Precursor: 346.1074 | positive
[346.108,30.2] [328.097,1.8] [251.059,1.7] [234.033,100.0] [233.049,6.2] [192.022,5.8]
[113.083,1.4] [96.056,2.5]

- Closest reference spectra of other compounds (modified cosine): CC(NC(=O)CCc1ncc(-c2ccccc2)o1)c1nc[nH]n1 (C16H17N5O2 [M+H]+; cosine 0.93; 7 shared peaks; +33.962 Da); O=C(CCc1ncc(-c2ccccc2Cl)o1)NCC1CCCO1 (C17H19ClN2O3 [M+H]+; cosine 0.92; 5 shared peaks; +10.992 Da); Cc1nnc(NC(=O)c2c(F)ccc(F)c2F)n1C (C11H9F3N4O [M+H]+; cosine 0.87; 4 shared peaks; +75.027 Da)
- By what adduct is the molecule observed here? [M+H]+
- MONOISOTOPIC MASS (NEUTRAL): 345.0993
- Which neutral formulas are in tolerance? C13H19N3O6S (+1.9 ppm), C16H16ClN5O2 (+2.5 ppm), C15H17F2NO6 (-6.6 ppm); 79 CHNOPSFCl formulas within 10 ppm
- Provide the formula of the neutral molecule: C16H16ClN5O2
- SMILES: CC(NC(=O)CCc1ncc(-c2ccc(Cl)cc2)o1)c1nc[nH]n1
- Putative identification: 3-[5-(4-chlorophenyl)-1,3-oxazol-2-yl]-N-[1-(1H-1,2,4-triazol-3-yl)ethyl]propanamide
- MS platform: Bruker timsTOF Pro 2
- Energy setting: 20 eV
- Collision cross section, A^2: 188.7
